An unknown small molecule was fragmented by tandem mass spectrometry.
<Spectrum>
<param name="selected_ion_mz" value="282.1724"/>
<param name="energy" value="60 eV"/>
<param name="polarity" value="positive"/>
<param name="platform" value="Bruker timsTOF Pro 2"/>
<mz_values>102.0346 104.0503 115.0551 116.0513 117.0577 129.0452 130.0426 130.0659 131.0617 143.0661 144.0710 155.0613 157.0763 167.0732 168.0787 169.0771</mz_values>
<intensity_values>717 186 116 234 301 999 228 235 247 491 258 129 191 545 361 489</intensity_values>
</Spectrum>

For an [M+H]+ ion, the uncharged species has mass 282.1724 - 1.0073 = 281.1651 Da.
Got 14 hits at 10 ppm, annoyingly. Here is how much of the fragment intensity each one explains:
C13H20FN5O -0.2 ppm, 54%
C16H19N5 +3.8 ppm, 77%
C13H23N5S -8.2 ppm, 49%
Record: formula C16H19N5; mass accuracy +3.8 ppm; RDBE 10; chosen by fragment support.
The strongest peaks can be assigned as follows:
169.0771 C11H9N2+, loss of C5H11N3
167.0732 C12H9N+, loss of C4H11N4
157.0763 C10H9N2+, loss of C6H11N3
131.0617 C8H7N2+, loss of C8H13N3
130.0659 C9H8N+, loss of C7H12N4
129.0452 C8H5N2+, loss of C8H15N3
117.0577 C8H7N+, loss of C8H13N4
116.0513 C8H6N+, loss of C8H14N4
102.0346 C7H4N+, loss of C9H16N4
Solution: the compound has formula C16H19N5 and SMILES N#Cc1ccccc1N1CCCC(NCc2cc[nH]n2)C1.
Remember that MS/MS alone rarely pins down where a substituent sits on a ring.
